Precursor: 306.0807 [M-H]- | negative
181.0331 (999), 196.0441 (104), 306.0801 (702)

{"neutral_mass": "307.0878", "formula": "C15H17NO4S", "rdbe": "8", "smiles": "C#CCCC(NS(=O)(=O)c1ccc2c(c1)CCC2)C(=O)O", "name": "(2S)-2-(2,3-dihydro-1H-indene-5-sulfonamido)hex-5-ynoic acid", "instrument": "Bruker timsTOF Pro 2", "collision_energy": "20 eV", "ccs": "173.7"}
